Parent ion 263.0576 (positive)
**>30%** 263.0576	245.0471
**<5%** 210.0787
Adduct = [M+H]+
Formula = C13H11ClN2O2
Fragments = 245.0471 C13H10ClN2O+
Class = Organoheterocyclic compounds > Pyridines and derivatives > Pyridinecarboxylic acids and derivatives
Smiles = Cc1c(Cl)cccc1Nc1ncccc1C(=O)O
Name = Clonixin
Instrument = Orbitrap ID-X
Collision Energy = 20% (normalized)
